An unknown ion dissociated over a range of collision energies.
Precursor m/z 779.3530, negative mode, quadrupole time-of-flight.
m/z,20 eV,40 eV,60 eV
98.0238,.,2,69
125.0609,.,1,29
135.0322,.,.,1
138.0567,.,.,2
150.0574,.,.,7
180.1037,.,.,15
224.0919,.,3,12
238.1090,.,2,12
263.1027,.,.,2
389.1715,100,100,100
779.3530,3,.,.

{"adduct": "[2M-H]-", "formula": "C20H26N2O6", "smiles": "COc1ccc(N2CC(C(=O)NC3CCC(C(=O)O)CC3)CC2=O)cc1OC", "name": "4-[1-(3,4-dimethoxyphenyl)-5-oxopyrrolidine-3-amido]cyclohexane-1-carboxylic acid"}
